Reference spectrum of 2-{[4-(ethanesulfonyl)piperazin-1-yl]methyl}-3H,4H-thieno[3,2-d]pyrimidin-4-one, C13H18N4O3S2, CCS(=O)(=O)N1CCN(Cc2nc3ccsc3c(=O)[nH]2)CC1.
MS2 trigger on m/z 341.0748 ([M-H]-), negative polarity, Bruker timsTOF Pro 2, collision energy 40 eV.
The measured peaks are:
Ion m/z	relative abundance [%]
164.005	100
206.039	66
220.055	62
249.081	42
190.008	40
108.012	37
341.073	18
79.981	13
192.023	9
232.055	5
247.065	4
175.992	4
191.028	4
177.012	3
93.002	3
149.989	3
163.033	3
204.023	2
